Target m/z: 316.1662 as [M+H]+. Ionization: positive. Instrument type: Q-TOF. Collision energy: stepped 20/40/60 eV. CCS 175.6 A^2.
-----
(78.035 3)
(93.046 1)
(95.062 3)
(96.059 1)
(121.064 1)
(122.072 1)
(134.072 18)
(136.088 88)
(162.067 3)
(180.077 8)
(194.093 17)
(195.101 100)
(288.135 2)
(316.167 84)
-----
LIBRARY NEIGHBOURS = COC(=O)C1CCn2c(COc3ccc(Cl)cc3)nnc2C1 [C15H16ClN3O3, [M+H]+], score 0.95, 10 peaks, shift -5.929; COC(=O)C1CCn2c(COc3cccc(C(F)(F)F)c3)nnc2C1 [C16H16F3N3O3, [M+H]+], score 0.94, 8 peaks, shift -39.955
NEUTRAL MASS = 315.1583
CANDIDATE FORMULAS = C10H21N9OS (-0.2 ppm), C17H21N3O3 (+2.0 ppm), C10H18FN9O2 (+6.9 ppm), C12H27F2N3S2 (-8.0 ppm), C12H19F2N7O (-9.5 ppm); 34 CHNOPSFCl formulas within 10 ppm
FORMULA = C17H21N3O3
PRECURSOR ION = C17H22N3O3+
FRAGMENTS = 194.093 C9H12N3O2+; 180.077 C8H10N3O2+; 136.088 C7H10N3+; 134.072 C7H8N3+
SMILES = O(C)C(=O)C1CCn2c(COc3ccccc3CC)nnc2C1
